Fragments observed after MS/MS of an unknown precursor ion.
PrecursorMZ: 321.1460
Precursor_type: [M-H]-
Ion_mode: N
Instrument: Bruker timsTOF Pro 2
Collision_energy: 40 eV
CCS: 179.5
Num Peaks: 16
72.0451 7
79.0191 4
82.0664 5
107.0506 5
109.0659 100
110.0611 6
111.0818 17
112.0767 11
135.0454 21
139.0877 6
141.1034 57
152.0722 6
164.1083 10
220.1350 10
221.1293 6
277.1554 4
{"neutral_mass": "322.1529", "precursor_ion": "C16H21N2O5-", "formula": "C16H22N2O5", "smiles": "CCc1oc(C(=O)N2CC(C(=O)NC)CCC2C(=O)O)cc1C"}
